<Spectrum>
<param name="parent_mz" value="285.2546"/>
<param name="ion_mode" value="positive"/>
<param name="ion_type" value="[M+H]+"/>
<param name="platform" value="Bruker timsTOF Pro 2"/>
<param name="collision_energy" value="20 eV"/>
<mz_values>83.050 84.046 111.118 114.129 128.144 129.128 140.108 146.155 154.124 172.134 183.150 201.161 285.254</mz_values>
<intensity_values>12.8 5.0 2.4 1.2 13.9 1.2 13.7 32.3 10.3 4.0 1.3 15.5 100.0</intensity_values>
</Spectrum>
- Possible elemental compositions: C16H32N2O2 (+3.3 ppm)
- Give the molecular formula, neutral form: C16H32N2O2
- Product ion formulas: 201.161 C10H21N2O2+, 172.134 C9H18NO2+, 154.124 C9H16NO+, 146.155 C8H20NO+, 140.108 C8H14NO+, 128.144 C8H18N+, 84.046 C4H6NO+, 83.050 C5H7O+
- Structure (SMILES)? CC(C)CC(CCO)CNC(=O)N1CC(C)(C)C1(C)C
